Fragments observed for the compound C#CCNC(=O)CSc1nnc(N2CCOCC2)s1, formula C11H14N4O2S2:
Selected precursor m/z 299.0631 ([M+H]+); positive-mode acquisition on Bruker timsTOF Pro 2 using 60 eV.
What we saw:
86.0059 = 1000 <C3H4NS+>
130.0325 = 502 <C5H8NOS+>
114.0550 = 173
112.0635 = 154
70.0287 = 147 <C3H4NO+>
69.0447 = 66
88.0016 = 48
140.0832 = 34
96.0444 = 27 <C5H6NO+>
86.0597 = 23 <C4H8NO+>
111.0555 = 22
CCS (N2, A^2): 168.2
